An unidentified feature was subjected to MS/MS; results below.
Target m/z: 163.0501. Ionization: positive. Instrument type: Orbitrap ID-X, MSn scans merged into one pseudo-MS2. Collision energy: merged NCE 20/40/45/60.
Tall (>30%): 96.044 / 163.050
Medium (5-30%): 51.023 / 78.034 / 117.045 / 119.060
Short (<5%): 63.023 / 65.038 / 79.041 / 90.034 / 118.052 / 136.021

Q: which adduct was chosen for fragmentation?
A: [M+H]+
Q: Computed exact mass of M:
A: 162.0429
Q: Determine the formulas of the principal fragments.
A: 119.060 C7H7N2+; 117.045 C7H5N2+
Q: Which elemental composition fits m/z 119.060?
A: C7H7N2+
Q: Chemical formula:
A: C8H6N2O2
Q: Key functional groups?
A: carboxylic acid, pyridine, imidazole
Q: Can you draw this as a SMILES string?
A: O=C(O)c1cccc2nccn12
